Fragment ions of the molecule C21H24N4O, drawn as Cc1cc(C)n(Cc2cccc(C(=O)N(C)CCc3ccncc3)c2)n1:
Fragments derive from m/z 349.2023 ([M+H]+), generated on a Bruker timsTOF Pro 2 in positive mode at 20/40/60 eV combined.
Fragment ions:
       m/z intensidad asignación
================================
   106.066        100     C7H8N+
   119.050         14     C8H7O+
   148.077         25   C9H10NO+
   213.103         11 C13H13N2O+
   244.145         72 C14H18N3O+
   349.203         21 C21H25N4O+
